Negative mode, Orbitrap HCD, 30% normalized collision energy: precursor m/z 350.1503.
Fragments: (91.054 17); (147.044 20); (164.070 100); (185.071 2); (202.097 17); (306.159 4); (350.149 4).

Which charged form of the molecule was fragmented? [M-H]-. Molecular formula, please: C20H21N3O3. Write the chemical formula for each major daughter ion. 306.159 C19H20N3O-; 202.097 C11H12N3O-; 164.070 C9H10NO2-; 91.054 C7H7-. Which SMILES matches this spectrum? Cn1cnc2cc(CCC(=O)NC(Cc3ccccc3)C(=O)O)ccc21.
